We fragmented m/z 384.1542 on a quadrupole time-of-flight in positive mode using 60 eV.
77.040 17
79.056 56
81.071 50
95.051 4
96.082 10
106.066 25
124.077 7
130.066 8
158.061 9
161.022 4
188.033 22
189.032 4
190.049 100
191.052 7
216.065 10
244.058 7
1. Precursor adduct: [M+H]+
2. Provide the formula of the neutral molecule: C18H20F3N3O3
3. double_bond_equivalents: 9
4. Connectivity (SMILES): O=C(NC1CCN(c2cccc(OC(F)(F)F)c2)C1=O)N1CCC2CC2C1
